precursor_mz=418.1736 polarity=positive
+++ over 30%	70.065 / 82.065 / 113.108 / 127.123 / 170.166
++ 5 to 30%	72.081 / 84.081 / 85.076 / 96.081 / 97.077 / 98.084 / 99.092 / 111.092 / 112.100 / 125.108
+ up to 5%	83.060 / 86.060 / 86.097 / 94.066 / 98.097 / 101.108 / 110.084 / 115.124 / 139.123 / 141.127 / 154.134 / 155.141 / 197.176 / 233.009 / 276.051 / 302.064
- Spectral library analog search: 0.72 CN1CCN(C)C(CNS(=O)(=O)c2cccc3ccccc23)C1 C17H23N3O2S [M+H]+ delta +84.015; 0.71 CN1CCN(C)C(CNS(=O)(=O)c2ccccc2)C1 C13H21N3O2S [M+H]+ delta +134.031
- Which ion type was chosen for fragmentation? [M+H]+
- MONOISOTOPIC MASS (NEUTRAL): 417.1656
- Which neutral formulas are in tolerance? C13H29Cl2N7O4 (+1.2 ppm), C17H23ClF3N7 (+1.8 ppm), C25H24FN3S (-2.8 ppm); 132 CHNOPSFCl formulas within 10 ppm
- Elemental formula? C17H23ClF3N7
- Identify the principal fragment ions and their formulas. 170.166 C9H20N3+, 155.141 C8H17N3+, 139.123 C8H15N2+, 127.123 C7H15N2+, 125.108 C7H13N2+
- Which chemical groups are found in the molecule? tertiary amine; benzene ring; trifluoromethyl; aryl chloride
- Top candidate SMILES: CN1CCN(C)CCN(Cc2nnnn2-c2ccc(Cl)cc2C(F)(F)F)CC1
- Instrument: Bruker timsTOF Pro 2
- CE: 40 eV
- Collision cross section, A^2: 189.7
